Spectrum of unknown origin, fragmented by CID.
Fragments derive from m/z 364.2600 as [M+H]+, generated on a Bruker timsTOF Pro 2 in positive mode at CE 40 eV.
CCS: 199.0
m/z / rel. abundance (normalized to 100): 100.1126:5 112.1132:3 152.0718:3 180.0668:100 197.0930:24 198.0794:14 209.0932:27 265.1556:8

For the [M+H]+ case the neutral comes to 364.2600 - 1.0073 = 363.2527 Da.
10 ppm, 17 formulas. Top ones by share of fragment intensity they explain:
C20H33N3O3 +1.5 ppm, 92%
C18H35F2N3S +2.1 ppm, 91%
C15H34ClN7O +3.8 ppm, 92%
C14H34N7O2P +4.3 ppm, 91%
C13H30FN9O2 +5.7 ppm, 91%
Fragment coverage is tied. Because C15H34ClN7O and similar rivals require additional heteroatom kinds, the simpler C20H33N3O3 is chosen (+1.5 ppm; RDBE 6).
How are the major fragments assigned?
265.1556 C14H21N2O3+, loss of C6H13N
209.0932 C10H13N2O3+, loss of C10H21N
198.0794 C12H10N2O+, loss of C8H24NO2
197.0930 C9H13N2O3+, loss of C11H21N
180.0668 C9H10NO3+, loss of C11H24N2
112.1132 C7H14N+, loss of C13H20N2O3
100.1126 C6H14N+, loss of C14H20N2O3
The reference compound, CC1CCN(C(CNC(=O)c2coc(C3CCOCC3)n2)C(C)C)CC1, has the formula C20H33N3O3.
